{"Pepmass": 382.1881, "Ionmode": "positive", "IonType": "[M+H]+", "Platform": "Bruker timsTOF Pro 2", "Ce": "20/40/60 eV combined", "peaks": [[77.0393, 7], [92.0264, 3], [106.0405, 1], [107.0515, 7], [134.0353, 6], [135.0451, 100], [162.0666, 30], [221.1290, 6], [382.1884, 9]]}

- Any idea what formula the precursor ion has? C20H24N5O3+
- What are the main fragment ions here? 162.0666 C8H8N3O+, 135.0451 C8H7O2+, 77.0393 C6H5+
- What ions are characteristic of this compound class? 135.0451 = methylenedioxybenzyl or methoxybenzoyl, 77.0393 = phenyl
- Anyone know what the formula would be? C20H23N5O3
- Write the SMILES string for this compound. COc1ccc(C(=O)N2CCN(C(=O)Nc3cnc(C4CC4)nc3)CC2)cc1
